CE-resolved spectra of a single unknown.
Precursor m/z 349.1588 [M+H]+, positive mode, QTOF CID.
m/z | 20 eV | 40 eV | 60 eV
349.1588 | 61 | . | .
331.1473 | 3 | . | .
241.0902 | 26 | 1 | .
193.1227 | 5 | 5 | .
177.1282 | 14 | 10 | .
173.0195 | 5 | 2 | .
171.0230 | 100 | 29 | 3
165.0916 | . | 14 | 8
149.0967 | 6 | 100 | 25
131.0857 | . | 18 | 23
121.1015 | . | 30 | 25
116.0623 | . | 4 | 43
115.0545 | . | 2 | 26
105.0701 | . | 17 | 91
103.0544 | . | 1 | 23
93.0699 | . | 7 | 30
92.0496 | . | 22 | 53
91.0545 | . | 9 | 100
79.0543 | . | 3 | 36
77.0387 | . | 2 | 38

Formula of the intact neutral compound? C18H24N2O3S
Annotated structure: C(NS(=O)(=O)c1cc(C(C)C)c(OCC)cc1C)c1ccccn1
